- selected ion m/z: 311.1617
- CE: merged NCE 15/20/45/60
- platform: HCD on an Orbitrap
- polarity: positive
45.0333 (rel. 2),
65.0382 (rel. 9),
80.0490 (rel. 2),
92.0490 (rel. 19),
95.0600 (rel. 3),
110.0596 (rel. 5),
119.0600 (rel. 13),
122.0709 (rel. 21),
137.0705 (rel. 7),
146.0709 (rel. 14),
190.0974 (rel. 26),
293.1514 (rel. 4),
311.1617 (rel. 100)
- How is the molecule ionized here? [M+H]+
- From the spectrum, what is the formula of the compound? C16H18N6O
- Annotated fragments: 293.1514 C16H17N6+; 190.0974 C10H12N3O+; 146.0709 C8H8N3+; 122.0709 C6H8N3+; 119.0600 C7H7N2+
- Structure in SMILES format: O=C(c1cc(C2CC2)ncn1)N1CCN(c2ncccn2)CC1
